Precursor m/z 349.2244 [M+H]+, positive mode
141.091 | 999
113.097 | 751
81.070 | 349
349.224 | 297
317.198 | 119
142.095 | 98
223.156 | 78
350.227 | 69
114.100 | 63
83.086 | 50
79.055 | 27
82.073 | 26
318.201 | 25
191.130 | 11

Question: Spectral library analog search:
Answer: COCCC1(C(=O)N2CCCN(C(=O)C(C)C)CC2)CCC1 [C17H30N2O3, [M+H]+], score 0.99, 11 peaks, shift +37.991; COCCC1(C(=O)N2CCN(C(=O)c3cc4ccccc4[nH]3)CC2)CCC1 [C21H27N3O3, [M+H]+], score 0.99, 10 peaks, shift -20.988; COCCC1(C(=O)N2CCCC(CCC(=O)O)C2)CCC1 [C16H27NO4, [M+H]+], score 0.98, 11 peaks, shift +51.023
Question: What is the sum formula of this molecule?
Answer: C18H28N4O3
Question: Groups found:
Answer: amide; methoxy; pyrrolidine; pyrazole
Question: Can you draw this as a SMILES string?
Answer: CNC(=O)C1CN(C(=O)C2(CCOC)CCC2)CC1c1cnn(C)c1
Question: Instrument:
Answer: Bruker timsTOF Pro 2
Question: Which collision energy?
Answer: 20 eV
Question: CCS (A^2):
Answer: 185.8
